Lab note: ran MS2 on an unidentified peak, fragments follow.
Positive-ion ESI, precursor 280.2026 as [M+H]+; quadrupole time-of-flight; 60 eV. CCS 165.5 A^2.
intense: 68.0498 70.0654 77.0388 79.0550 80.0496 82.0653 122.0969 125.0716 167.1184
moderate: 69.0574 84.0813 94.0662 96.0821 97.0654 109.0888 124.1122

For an [M+H]+ ion, the uncharged species has mass 280.2026 - 1.0073 = 279.1953 Da.
A 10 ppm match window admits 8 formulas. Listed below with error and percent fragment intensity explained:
C8H25N9S -0.1 ppm, 42%
C15H25N3O2 +2.3 ppm, 100%
C8H22FN9O +7.8 ppm, 54%
Final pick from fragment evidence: C15H25N3O2, at +2.3 ppm, RDBE 5.
Interpretation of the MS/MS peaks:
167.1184 C9H15N2O+, loss of C6H11NO
125.0716 C6H9N2O+, loss of C9H17NO
122.0969 C8H12N+, loss of C7H14N2O2
82.0653 C5H8N+, loss of C10H18N2O2
80.0496 C5H6N+, loss of C10H20N2O2
79.0550 C6H7+, loss of C9H19N3O2
70.0654 C4H8N+, loss of C11H18N2O2; pyrrolinium (proline/pyrrolidine immonium)
Substructure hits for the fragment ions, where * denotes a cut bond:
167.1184 *C(=O)NCC1CCN(C2CC2)C1
125.0716 *C(=O)NCC1CCN(*)C1
122.0969 *CC1CCN(C2CC2)C1
The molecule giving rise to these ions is O=C(NCC1CCN(C2CC2)C1)NC1CC2CCC1O2 (C15H25N3O2).
